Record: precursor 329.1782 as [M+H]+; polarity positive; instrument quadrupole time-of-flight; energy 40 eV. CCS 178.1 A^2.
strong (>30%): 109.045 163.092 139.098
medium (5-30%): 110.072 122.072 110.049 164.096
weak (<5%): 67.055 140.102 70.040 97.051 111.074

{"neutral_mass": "328.1699", "precursor_ion": "C18H22FN4O+", "fragments": "163.092 C11H12F+; 139.098 C6H11N4+; 109.045 C7H6F+", "diagnostic_ions": "109.045 = fluorobenzyl", "formula": "C18H21FN4O", "rdbe": "10", "groups": "amide, benzene ring, aryl fluoride", "smiles": "O=C(NCc1nncn1C1CC1)C1(c2cccc(F)c2)CCCC1"}
